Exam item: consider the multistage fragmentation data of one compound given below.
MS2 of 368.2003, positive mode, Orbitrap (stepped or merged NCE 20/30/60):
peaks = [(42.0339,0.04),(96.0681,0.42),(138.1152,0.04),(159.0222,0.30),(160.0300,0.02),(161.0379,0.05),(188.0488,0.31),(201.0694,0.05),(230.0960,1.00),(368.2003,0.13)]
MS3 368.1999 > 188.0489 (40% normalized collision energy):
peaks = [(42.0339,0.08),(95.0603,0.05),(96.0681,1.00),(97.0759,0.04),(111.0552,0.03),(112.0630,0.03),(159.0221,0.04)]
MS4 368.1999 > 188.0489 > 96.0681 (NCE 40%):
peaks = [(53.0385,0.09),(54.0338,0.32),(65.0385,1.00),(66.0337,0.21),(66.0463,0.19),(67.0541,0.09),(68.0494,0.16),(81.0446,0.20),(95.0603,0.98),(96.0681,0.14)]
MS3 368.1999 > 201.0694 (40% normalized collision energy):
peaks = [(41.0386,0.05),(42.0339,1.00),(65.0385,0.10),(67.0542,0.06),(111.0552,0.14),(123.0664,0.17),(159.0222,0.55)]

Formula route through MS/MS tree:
C18H30N3O3S+ -(C12H20O)-> C6H10N3O2S+ -(CH2NO2S)-> C5H8N2+
C18H30N3O3S+ -(C10H17NO)-> C8H13N2O2S+
{"adduct": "[M+H]+", "formula": "C18H29N3O3S", "smiles": "Cc1nn(C(C)C)c(C)c1S(=O)(=O)N1CC2(CCOCC2)C1C1CC1", "name": "1-cyclopropyl-2-{[3,5-dimethyl-1-(propan-2-yl)-1H-pyrazol-4-yl]sulfonyl}-7-oxa-2-azaspiro[3.5]nonane"}
